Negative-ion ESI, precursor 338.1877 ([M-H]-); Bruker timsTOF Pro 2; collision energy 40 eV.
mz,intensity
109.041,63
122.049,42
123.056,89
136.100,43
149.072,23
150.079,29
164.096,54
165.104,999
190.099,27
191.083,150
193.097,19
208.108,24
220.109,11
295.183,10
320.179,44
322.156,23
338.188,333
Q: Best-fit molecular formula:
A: C20H25N3O2
Q: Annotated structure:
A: Cc1ccccc1C1CC1NC(=O)c1c(C)nc(C(C)(C)C)[nH]c1=O
